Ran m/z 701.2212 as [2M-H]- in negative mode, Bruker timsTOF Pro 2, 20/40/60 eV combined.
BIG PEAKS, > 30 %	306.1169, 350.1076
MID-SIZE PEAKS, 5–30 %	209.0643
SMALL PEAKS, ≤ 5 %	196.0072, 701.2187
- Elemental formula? C17H21NO5S
- Any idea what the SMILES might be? O=C(O)C1CCN(C(=O)c2ccc(S(=O)(=O)C3CCCC3)cc2)C1
